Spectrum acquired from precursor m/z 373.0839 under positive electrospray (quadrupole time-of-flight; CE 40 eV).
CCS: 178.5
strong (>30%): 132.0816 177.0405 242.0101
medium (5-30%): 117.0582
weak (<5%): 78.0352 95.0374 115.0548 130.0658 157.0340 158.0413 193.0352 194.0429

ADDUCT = [M+H]+
NEUTRAL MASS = 372.0755
PRECURSOR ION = C16H16F3N2O3S+
FRAGMENTS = 242.0101 C7H7F3NO3S+
FORMULA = C16H15F3N2O3S
RDBE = 9
GROUPS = aniline nitrogen, sulfonamide, benzene ring, pyridine, trifluoromethyl
SMILES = O=S(=O)(c1ccc(OCC(F)(F)F)nc1)N1CCCc2ccccc21
